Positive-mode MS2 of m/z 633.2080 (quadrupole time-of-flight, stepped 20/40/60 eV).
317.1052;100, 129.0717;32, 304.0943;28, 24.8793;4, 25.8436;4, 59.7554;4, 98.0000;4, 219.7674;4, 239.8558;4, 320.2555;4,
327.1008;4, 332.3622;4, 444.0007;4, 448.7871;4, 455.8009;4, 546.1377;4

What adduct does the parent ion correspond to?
[2M+H]+
Monoisotopic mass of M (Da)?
316.0994
Elemental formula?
C15H16N4O2S
Which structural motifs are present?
urea; benzene ring; morpholine
Inferred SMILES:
O=C(Nc1nncs1)N1CCOC2(CCc3ccccc32)C1
